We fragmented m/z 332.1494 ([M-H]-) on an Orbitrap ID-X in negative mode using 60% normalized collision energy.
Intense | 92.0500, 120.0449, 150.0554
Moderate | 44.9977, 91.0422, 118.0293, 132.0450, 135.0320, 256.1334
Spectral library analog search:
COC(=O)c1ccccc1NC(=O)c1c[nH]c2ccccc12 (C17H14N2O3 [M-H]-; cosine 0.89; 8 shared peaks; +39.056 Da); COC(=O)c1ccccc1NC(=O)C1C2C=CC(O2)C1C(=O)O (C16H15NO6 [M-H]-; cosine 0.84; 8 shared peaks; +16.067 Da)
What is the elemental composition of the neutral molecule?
C18H23NO5
Functional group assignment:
carboxylic acid, ester, amide, methoxy, benzene ring
Assigned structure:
COC(=O)c1ccccc1NC(=O)C1CCC(C)(C(=O)O)C1(C)C
